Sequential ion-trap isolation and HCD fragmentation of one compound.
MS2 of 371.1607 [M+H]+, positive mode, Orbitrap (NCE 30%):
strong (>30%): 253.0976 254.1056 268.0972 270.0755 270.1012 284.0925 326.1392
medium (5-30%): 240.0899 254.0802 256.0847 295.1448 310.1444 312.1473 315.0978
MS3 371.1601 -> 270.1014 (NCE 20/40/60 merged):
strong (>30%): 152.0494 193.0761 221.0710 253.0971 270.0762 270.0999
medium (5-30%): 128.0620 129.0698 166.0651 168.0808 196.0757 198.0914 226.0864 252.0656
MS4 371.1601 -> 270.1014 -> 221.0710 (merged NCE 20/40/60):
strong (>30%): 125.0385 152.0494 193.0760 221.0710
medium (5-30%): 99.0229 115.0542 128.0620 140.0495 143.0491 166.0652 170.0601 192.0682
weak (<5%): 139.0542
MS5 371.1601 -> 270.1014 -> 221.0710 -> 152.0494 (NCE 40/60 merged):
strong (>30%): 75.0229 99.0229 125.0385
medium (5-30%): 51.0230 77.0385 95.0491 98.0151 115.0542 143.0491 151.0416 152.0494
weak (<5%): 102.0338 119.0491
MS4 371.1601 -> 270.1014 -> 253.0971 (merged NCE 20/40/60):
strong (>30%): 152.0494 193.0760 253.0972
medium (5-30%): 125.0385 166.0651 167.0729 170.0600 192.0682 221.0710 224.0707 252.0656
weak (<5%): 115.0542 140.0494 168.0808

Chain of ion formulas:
C20H23N2O5+ -(C5H9O2)-> C15H14N2O3+ -(CH5O2)-> C14H9N2O+
C20H23N2O5+ -(C5H9O2)-> C15H14N2O3+ -(HO)-> C15H13N2O2+
formula: C20H22N2O5
smiles: C(=O)(OC)c1c(C)nc(C)c(C(=O)OCC(C)C)c1-c1ccccc1N=O
name: Dehydronitrosonisoldipine
